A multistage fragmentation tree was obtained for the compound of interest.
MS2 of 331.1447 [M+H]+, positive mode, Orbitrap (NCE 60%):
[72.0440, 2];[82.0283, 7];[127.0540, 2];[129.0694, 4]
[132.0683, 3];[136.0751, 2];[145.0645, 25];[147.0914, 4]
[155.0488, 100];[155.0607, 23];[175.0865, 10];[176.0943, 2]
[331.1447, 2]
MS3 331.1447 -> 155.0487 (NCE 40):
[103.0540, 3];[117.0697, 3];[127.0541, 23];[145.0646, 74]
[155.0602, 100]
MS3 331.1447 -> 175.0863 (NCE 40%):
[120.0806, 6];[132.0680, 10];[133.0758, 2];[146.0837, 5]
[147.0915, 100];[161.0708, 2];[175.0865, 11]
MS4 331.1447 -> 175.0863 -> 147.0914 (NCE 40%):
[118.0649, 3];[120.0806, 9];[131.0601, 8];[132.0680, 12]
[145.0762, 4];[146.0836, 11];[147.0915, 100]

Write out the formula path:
C21H19N2O2+ -(C10H12N2O)-> C11H7O+
C21H19N2O2+ -(C11H8O)-> C10H11N2O+ -(CO)-> C9H11N2+
Elemental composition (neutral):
C21H18N2O2
Give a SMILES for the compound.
CN1C(=O)CCc2cc(NC(=O)c3cccc4ccccc34)ccc21
